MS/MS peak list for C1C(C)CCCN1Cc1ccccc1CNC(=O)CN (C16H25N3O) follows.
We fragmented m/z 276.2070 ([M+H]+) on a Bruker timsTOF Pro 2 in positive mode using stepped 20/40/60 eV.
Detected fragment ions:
m=77.0400 h=3 <C6H5+>
m=91.0553 h=6 <C7H7+>
m=93.0710 h=8 <C7H9+>
m=105.0709 h=15 <C8H9+>
m=117.0583 h=3 <C8H7N+>
m=118.0661 h=5 <C8H8N+>
m=120.0817 h=27 <C8H10N+>
m=132.0817 h=33 <C9H10N+>
m=149.1080 h=3 <C9H13N2+>
m=177.1033 h=12 <C10H13N2O+>
m=202.1599 h=4 <C14H20N+>
m=276.2079 h=100 <C16H26N3O+>
